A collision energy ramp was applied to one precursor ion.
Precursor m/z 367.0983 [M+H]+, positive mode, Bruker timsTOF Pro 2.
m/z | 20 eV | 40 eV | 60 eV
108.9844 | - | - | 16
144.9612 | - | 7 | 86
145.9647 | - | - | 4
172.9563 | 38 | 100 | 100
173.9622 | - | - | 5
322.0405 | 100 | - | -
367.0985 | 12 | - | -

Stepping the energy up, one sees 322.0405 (C16H14Cl2NO2+) lose its lead to 172.9563 (C7H3Cl2O+).
From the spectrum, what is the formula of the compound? C18H20Cl2N2O2
Name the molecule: 2,5-dichloro-N-[2-(dimethylamino)-2-(3-methoxyphenyl)ethyl]benzamide
Putative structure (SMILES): COc1cccc(C(CNC(=O)c2cc(Cl)ccc2Cl)N(C)C)c1
